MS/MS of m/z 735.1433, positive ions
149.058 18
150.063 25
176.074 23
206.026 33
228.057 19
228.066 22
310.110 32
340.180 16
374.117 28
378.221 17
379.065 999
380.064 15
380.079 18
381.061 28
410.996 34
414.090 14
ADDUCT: [2M+Na]+
FORMULA: C14H14F2N4O3S
GROUPS: amide; benzene ring
SMILES: CCOc1ccc(C(=O)NCC(=O)Nc2nnc(C(F)F)s2)cc1
NAME: N-[5-(difluoromethyl)-1,3,4-thiadiazol-2-yl]-2-[(4-ethoxyphenyl)formamido]acetamide
INSTRUMENT: Bruker timsTOF Pro 2
COLLISION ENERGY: stepped 20/40/60 eV
